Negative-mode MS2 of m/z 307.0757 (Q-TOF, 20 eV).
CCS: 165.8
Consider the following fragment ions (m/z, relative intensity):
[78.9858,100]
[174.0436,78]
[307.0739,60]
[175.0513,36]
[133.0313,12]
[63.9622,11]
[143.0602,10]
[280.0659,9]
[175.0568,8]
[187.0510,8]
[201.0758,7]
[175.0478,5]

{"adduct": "[M-H]-", "formula": "C14H16N2O4S", "fragments": "280.0659 C13H14NO4S-, 187.0510 C10H7N2O2-, 175.0513 C9H7N2O2-, 174.0436 C9H6N2O2-, 143.0602 C9H7N2-, 78.9858 CH3O2S-, 63.9622 O2S-", "smiles": "CS(=O)(=O)C1CCN(C(=O)Cc2noc3ccccc23)C1"}
